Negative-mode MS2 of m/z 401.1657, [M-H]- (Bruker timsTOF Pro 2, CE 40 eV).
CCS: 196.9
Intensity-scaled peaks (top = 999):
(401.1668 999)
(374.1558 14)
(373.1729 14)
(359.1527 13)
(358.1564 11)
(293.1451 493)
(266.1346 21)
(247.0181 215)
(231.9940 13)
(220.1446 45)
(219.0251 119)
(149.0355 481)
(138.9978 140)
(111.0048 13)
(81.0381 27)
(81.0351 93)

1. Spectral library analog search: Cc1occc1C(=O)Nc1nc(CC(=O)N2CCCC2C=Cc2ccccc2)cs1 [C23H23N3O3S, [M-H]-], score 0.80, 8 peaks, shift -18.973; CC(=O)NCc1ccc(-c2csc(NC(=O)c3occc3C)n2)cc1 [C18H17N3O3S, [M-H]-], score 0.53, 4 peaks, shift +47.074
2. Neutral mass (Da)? 402.1726
3. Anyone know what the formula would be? C20H26N4O3S
4. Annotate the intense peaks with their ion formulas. 293.1451 C14H21N4OS-, 247.0181 C11H7N2O3S-, 138.9978 C5H3N2OS-, 81.0351 C5H5O-
5. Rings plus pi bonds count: 10
6. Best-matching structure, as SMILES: Cc1occc1C(=O)Nc1nc(CC(=O)N2CCC(N3CCCC3)CC2)cs1
